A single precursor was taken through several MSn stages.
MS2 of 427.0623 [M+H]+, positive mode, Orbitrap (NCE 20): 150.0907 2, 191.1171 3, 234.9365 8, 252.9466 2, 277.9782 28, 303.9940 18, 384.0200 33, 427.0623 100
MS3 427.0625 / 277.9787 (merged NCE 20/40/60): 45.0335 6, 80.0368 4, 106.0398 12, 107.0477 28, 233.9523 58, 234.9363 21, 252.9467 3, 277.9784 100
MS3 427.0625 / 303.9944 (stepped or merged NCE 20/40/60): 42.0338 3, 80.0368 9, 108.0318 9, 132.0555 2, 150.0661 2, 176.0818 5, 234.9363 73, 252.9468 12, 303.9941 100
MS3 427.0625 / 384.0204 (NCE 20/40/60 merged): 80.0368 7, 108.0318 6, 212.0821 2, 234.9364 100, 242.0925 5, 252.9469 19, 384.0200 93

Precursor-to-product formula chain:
C16H20IN4O2+, minus C9H11NO gives C7H9IN3O+
C16H20IN4O2+, minus C7H9NO gives C9H11IN3O+
C16H20IN4O2+, minus C2H5N gives C14H15IN3O2+
1. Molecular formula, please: C16H19IN4O2
2. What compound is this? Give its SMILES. COc1ccccc1N1CCN(C(=O)c2c(I)cnn2C)CC1
